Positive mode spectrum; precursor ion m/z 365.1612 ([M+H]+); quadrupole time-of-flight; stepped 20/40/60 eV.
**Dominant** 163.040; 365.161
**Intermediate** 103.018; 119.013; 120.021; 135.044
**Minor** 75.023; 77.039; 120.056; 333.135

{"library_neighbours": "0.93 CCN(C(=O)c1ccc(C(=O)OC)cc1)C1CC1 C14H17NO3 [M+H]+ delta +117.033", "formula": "C20H20N4O3", "fragments": "163.040 C9H7O3+, 135.044 C8H7O2+, 103.018 C7H3O+", "diagnostic_ions": "77.039 = phenyl", "groups": "ester, amide, methoxy, benzene ring, pyridine, piperidine", "smiles": "c12ccccn1c(C1CCN(C(=O)c3ccc(C(=O)OC)cc3)CC1)nn2"}
